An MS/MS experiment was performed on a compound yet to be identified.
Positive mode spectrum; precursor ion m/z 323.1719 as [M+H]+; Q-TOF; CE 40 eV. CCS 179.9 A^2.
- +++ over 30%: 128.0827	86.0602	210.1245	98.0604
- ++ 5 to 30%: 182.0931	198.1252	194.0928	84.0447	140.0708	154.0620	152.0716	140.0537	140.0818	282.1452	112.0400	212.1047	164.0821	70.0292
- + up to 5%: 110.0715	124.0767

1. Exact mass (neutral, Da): 322.1641
2. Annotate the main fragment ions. 210.1245 C10H16N3O2+, 182.0931 C8H12N3O2+, 128.0827 C5H10N3O+, 98.0604 C5H8NO+, 86.0602 C4H8NO+
3. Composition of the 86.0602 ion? C4H8NO+
4. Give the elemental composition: C15H22N4O4
5. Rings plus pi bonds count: 7
6. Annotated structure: CC(=O)N1CC(C(=O)N2CCOC(c3noc(C(C)C)n3)C2)C1
